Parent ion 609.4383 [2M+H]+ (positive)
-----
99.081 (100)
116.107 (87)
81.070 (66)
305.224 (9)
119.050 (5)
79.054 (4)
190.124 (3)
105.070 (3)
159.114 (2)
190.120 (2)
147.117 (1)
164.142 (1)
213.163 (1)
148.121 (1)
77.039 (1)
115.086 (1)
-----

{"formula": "C18H28N2O2", "fragments": "116.107 C6H14NO+; 99.081 C6H11O+; 81.070 C6H9+", "smiles": "Cc1ccccc1C(C)(C)CNC(=O)NC1CCCOCC1", "name": "3-[2-methyl-2-(2-methylphenyl)propyl]-1-(oxepan-4-yl)urea", "instrument": "Bruker timsTOF Pro 2", "collision_energy": "60 eV", "ccs": "253.3"}
